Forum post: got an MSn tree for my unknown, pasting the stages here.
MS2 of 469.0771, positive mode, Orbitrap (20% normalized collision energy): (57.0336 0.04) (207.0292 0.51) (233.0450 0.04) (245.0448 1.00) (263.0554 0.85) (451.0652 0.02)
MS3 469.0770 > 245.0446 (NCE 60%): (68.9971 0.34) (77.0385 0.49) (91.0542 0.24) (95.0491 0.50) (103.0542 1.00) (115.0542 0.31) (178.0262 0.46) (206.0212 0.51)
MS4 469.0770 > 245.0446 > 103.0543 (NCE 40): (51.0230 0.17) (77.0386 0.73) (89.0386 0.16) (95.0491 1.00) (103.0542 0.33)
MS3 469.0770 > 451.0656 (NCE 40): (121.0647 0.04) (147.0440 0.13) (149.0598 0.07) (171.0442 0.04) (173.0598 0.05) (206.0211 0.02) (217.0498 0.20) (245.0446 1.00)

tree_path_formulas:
C23H17O11+ -(C10H8O6)-> C13H9O5+ -(C5H2O5)-> C8H7+
C23H17O11+ -(H2O)-> C23H15O10+
Q: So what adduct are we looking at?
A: [M+H]+
Q: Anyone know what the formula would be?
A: C23H16O11
Q: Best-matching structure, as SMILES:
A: O=C(O)c1cc(=O)c2c(OCC(O)COc3cccc4oc(C(=O)O)cc(=O)c34)cccc2o1
Q: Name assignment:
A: cromolyn
